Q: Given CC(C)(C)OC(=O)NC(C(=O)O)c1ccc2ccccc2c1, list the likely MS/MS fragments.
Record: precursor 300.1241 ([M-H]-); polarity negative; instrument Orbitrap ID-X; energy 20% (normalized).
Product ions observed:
**LOW ABUNDANCE, up to 5%** 41.9980 [CNO-] / 73.0652 [C4H9O-] / 214.0497 [C12H8NO3-] / 288.1232 [C16H18NO4-]
**LESS ABUNDANT, 5 to 30%** 154.0654 [C11H8N-] / 156.0809 [C11H10N-] / 168.0445 [C11H6NO-]
**ABUNDANT, over 30%** 182.0601 [C12H8NO-] / 256.1333 [C16H18NO2-]
